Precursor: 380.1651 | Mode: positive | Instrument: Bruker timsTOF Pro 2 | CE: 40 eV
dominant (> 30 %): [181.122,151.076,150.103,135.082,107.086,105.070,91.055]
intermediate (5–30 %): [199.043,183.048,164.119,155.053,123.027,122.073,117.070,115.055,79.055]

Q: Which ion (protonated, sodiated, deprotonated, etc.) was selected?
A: [M+H]+
Q: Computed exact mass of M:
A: 379.1566
Q: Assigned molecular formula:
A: C18H25N3O4S
Q: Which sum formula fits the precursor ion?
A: C18H26N3O4S+
Q: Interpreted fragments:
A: 135.082 C9H11O+, 107.086 C8H11+, 105.070 C8H9+
Q: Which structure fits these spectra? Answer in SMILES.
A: CCn1cc(C2OCCC2NS(=O)(=O)c2ccc(OC)c(C)c2C)cn1
Q: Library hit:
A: N-[(2R,3S)-2-(1-ethyl-1H-pyrazol-4-yl)oxolan-3-yl]-4-methoxy-2,3-dimethylbenzene-1-sulfonamide
